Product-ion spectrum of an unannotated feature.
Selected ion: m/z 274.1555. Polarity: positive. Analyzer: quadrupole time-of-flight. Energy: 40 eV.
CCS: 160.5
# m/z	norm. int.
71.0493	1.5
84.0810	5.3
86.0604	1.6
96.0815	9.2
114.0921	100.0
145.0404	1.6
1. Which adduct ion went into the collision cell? [M+H]+
2. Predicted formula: C15H19N3O2
3. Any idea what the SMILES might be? N#Cc1ccccc1NC(=O)CCN1CCCC(O)C1
